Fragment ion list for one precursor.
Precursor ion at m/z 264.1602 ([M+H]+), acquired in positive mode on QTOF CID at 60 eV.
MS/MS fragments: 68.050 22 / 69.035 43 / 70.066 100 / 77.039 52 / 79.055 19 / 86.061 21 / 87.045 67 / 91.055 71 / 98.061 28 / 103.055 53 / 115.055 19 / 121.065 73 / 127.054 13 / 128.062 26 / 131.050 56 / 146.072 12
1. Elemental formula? C15H21NO3
2. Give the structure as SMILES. N1(CCCC(=O)O)CCC(c2ccc(OC)cc2)C1
